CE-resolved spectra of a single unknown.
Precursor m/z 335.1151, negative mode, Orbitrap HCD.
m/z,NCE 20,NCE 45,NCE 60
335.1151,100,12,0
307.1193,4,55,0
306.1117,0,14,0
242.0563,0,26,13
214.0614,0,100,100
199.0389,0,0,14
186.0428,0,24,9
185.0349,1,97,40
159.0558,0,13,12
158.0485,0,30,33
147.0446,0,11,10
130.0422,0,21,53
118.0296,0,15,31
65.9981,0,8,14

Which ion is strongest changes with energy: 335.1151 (C18H15N4O3-) at the low end, 214.0614 (C11H8N3O2-) at the high end.
1. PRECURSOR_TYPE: [M-H]-
2. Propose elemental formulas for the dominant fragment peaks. 307.1193 C17H15N4O2-, 306.1117 C17H14N4O2-, 242.0563 C12H8N3O3-, 214.0614 C11H8N3O2-, 186.0428 C10H6N2O2-, 185.0349 C10H5N2O2-, 159.0558 C9H7N2O-, 158.0485 C9H6N2O-
3. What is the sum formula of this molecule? C18H16N4O3
4. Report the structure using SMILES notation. CN(Cc1ccncc1)C(=O)c1cn[nH]c1-c1ccc2c(c1)OCO2
